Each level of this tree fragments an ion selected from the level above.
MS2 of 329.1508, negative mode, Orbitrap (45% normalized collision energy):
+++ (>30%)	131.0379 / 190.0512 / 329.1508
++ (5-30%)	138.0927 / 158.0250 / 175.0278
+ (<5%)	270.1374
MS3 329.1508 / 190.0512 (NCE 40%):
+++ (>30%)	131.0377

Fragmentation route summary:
C18H21N2O4-, minus C8H13NO gives C10H8NO3-
- Fragmented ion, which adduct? [M-H]-
- Formula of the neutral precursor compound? C18H22N2O4
- Give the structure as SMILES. COC(=O)c1cc2cc(NC(=O)CCC3CCNCC3)ccc2o1
- Identify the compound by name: methyl 5-[3-(piperidin-4-yl)propanamido]-1-benzofuran-2-carboxylate
